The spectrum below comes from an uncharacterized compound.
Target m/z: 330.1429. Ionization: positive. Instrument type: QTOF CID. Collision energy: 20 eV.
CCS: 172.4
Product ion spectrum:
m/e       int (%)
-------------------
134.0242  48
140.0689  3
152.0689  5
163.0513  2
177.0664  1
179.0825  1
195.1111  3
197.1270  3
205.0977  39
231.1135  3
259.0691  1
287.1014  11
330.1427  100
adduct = [M+H]+
neutral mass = 329.1351
precursor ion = C15H19F3N3O2+
formula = C15H18F3N3O2
rdbe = 7
groups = amide; tertiary amine; nitrile; furan; trifluoromethyl
smiles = Cc1oc(C#N)cc1C(=O)N1CCN(CC(F)(F)F)CC(C)C1
